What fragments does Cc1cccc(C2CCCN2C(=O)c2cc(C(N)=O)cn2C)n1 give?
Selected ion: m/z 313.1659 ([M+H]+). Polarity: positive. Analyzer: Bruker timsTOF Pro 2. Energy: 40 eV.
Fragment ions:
106.029	30
107.073	38
108.044	59
123.056	66
131.074	147
132.081	106
133.040	72
133.089	106
144.081	66
146.097	284
151.051	1000
163.050	24
189.102	357
296.140	28
